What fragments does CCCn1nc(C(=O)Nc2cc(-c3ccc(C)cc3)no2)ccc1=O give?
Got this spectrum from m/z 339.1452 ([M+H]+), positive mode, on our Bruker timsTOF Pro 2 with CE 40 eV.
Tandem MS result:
91.055 25 C7H7+
95.014 44
122.036 27 C5H4N3O+
123.021 37
130.066 100 C9H8N+
158.061 88 C10H8NO+
165.067 69 C8H9N2O2+
180.042 54
